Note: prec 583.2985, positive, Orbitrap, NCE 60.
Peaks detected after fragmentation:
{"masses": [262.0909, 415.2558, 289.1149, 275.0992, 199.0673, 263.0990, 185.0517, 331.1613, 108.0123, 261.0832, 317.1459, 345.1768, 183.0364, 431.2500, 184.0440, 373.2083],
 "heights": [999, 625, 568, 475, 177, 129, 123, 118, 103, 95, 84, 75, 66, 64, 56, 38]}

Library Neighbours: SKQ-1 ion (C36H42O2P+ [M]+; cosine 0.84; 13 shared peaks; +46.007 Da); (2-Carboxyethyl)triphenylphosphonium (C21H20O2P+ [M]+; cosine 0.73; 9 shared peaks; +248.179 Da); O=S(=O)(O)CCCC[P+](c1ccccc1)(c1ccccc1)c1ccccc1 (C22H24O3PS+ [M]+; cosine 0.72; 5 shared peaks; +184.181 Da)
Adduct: [M]+
Formula: C37H44O4P+
Precursor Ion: C37H44O4P+
Fragments: 415.2558 C29H36P+, 331.1613 C23H24P+, 289.1149 C20H18P+, 275.0992 C19H16P+, 263.0990 C18H16P+, 262.0909 C18H15P+, 199.0673 C13H12P+, 185.0517 C12H10P+
Smiles: COc1cc(C(=O)OCCCCCCCCCCC[P+](c2ccccc2)(c2ccccc2)c2ccccc2)ccc1O
Name: (11-((4-Hydroxy-3-methoxybenzoyl)oxy)undecyl)triphenylphosphonium
